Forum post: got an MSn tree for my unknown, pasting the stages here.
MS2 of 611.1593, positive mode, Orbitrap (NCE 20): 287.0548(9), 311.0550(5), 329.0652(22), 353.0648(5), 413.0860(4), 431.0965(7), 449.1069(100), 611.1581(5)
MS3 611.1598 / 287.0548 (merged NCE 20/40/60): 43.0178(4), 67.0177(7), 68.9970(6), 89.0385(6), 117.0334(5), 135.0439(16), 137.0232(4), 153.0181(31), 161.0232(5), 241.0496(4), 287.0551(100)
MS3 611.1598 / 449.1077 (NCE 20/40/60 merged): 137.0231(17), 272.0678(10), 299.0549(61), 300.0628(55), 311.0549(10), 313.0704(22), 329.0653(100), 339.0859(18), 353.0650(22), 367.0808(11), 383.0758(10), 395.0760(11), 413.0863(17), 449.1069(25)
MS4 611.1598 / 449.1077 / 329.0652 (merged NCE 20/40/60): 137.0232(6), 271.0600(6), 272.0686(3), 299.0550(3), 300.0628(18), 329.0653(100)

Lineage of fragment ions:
C27H31O16+, minus C12H20O10 gives C15H11O6+
C27H31O16+, minus C6H10O5 gives C21H21O11+, minus C4H8O4 gives C17H13O7+
Fragmented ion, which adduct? [M+H]+. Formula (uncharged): C27H30O16. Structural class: Phenylpropanoids and polyketides > Flavonoids. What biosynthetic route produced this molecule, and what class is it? Shikimates and Phenylpropanoids > Flavonoids. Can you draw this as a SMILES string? O=c1cc(-c2ccc(O)c(O)c2)oc2c(C3OC(CO)C(O)C(O)C3OC3OC(CO)C(O)C(O)C3O)c(O)cc(O)c12. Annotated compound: 2''-O-beta-L-galactopyranosylorientin. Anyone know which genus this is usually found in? Trollius.
